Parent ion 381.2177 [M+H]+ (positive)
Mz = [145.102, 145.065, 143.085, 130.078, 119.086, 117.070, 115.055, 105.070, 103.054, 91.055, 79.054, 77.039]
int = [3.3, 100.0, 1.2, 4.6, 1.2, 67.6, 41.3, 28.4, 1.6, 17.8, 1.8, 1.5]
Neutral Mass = 380.2100
Formula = C23H28N2O3
Fragments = 145.065 C10H9O+, 117.070 C9H9+, 115.055 C9H7+
Smiles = Cc1ccc(CC(CO)CNC(=O)CNC(=O)c2ccc3c(c2)CCC3)cc1
Name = 2-[(2,3-dihydro-1H-inden-5-yl)formamido]-N-{3-hydroxy-2-[(4-methylphenyl)methyl]propyl}acetamide
Instrument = Bruker timsTOF Pro 2
Collision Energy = 60 eV
Ccs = 202.2
